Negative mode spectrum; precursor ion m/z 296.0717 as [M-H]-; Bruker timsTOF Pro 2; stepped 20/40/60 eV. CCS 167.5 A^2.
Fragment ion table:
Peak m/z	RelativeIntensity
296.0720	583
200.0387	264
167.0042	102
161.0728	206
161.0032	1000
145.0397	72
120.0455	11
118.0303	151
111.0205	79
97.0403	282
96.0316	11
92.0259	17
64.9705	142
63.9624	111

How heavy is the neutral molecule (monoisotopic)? 297.0783. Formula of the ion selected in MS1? C12H14N3O4S-. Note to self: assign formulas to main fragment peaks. 200.0387 C8H10NO3S-; 167.0042 C7H5NO2S-; 161.0032 C4H5N2O3S-; 118.0303 C7H4NO-; 97.0403 C4H5N2O-; 64.9705 HO2S-; 63.9624 O2S-. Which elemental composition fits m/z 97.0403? C4H5N2O-. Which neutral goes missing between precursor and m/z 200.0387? C4H4N2O. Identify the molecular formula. C12H15N3O4S. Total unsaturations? 7. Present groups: methoxy; sulfonamide; benzene ring. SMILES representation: COc1ccc(CNS(=O)(=O)c2c(N)noc2C)cc1. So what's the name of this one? 3-amino-N-[(4-methoxyphenyl)methyl]-5-methyl-1,2-oxazole-4-sulfonamide.
